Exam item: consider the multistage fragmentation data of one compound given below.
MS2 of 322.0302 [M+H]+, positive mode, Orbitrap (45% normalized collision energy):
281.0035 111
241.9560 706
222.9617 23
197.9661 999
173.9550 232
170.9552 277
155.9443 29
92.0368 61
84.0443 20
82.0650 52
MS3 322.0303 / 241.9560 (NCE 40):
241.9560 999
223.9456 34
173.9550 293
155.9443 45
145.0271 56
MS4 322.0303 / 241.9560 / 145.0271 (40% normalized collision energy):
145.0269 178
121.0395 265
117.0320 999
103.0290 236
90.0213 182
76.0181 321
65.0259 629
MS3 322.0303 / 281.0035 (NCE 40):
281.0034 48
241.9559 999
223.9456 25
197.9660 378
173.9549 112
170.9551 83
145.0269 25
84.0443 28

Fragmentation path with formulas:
C12H13BrN5O+, minus C2H3N gives C10H10BrN4O+
{"formula": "C12H12BrN5O", "smiles": "CCC(CC#N)NC(=O)c1nnc2ccc(Br)cn12"}
